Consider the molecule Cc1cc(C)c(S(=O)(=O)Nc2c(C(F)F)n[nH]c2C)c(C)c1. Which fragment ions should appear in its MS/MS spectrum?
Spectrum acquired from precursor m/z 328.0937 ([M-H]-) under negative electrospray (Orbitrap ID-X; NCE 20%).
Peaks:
w (0-5%): 224.119,288.081 [C14H14N3O2S-],183.048 [C9H11O2S-]
s (30-100%): 328.093 [C14H16F2N3O2S-],308.087 [C14H15FN3O2S-]
